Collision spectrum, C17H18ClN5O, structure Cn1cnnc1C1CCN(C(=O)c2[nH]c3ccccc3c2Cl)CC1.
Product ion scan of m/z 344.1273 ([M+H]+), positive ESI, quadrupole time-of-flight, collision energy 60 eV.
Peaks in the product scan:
major, > 30 % | 82.0654 [C5H8N+]	84.0557 [C3H6N3+]	122.0723	123.0004	150.0113 [C8H5ClN+]	150.1032 [C8H12N3+]	167.1295 [C8H15N4+]	178.0058 [C9H5ClNO+]
moderate, 5–30 % | 123.0801	165.1141 [C8H13N4+]
